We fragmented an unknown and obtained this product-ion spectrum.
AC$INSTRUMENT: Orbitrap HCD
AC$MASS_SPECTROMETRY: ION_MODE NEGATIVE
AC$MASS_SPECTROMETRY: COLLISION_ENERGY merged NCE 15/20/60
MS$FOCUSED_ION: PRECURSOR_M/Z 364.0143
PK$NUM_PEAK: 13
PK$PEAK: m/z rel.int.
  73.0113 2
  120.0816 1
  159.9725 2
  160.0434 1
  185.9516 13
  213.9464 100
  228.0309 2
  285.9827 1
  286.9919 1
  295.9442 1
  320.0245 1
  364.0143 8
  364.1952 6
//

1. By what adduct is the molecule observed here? [M-H]-
2. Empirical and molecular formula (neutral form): C17H13Cl2NO4
3. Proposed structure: COc1ccc(C(=O)CC2(O)C(=O)Nc3c(Cl)ccc(Cl)c32)cc1
4. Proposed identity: YK-4-279
